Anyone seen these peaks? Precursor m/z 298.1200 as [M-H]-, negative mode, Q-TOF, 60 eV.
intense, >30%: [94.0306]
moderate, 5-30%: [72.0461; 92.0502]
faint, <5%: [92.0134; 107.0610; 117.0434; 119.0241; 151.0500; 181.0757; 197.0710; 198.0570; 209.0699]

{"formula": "C16H17N3O3", "fragments": "94.0306 C5H4NO-; 92.0502 C6H6N-; 72.0461 C3H6NO-", "groups": "amide; benzene ring; pyridine", "name": "2-hydroxy-N-{2-[(N-methylacetamido)methyl]phenyl}pyridine-3-carboxamide", "smiles": "c1(O)ncccc1C(=O)Nc1ccccc1CN(C)C(C)=O"}
